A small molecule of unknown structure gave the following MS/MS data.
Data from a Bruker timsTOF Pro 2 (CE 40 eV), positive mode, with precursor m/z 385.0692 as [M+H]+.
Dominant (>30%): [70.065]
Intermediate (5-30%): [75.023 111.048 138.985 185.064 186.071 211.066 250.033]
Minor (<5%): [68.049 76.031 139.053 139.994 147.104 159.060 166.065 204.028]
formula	C16H17FN2O4S2
smiles	O=S(=O)(Nc1cccc(F)c1)c1ccc(S(=O)(=O)N2CCCC2)cc1
